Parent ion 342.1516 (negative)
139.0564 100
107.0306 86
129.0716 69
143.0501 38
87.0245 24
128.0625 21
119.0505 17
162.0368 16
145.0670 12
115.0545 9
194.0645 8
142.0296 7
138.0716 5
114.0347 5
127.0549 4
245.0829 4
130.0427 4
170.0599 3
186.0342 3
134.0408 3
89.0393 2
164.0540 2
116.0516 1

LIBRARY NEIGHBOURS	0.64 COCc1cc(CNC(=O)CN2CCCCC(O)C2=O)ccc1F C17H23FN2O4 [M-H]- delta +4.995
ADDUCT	[M-H]-
NEUTRAL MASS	343.1584
FORMULA	C20H22FNO3
NAME	N-{[4-fluoro-3-(methoxymethyl)phenyl]methyl}-2-hydroxy-1,2,3,4-tetrahydronaphthalene-2-carboxamide
SMILES	C1c2ccccc2CCC1(O)C(=O)NCc1ccc(F)c(COC)c1
INSTRUMENT	Bruker timsTOF Pro 2
COLLISION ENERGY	60 eV
CCS	186.5
